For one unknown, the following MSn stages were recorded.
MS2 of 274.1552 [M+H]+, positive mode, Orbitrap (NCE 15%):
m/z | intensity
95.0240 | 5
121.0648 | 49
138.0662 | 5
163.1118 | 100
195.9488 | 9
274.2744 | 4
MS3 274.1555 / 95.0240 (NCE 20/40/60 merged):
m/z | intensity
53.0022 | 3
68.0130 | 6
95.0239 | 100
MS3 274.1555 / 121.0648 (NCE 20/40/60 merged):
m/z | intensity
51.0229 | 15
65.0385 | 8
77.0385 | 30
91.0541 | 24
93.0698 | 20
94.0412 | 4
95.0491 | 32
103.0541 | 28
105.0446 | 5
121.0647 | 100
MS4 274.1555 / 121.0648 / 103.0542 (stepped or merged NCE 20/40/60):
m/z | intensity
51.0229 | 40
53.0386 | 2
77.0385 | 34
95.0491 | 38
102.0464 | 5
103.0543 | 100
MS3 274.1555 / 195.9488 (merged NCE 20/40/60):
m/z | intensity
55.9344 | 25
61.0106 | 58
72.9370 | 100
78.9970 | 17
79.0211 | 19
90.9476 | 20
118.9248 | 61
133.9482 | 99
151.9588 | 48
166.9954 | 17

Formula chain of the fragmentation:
C15H20N3O2+, minus C11H17NO gives C4H3N2O+
C15H20N3O2+, minus C7H11N3O gives C8H9O+, minus H2O gives C8H7+
{"formula": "C15H19N3O2", "smiles": "CC(C)Oc1ccc(C(C)NC(=O)c2cn[nH]c2)cc1"}
